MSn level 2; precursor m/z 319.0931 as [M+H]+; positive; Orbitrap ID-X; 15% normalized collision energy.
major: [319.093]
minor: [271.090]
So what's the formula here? C16H18N2OS2
Substructures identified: thioether, benzene ring, pyrimidine
Predicted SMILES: O=c1c2c(nc(SC)n1-c1cc(C)cc(C)c1)CC(C)S2
